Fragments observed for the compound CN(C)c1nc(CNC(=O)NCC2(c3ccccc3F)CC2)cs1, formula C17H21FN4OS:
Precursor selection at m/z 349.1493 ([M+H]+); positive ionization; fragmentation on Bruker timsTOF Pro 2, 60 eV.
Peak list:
70.9950	21
71.0603	18	C3H7N2+
88.0215	4
97.0761	58	C5H9N2+
98.0059	5	C4H4NS+
100.0216	7	C4H6NS+
101.0383	4	C8H5+
109.0449	25	C7H6F+
114.0376	10
121.0448	5	C8H6F+
128.0619	3
134.0526	4	C9H7F+
141.0487	100
149.0767	3	C10H10F+
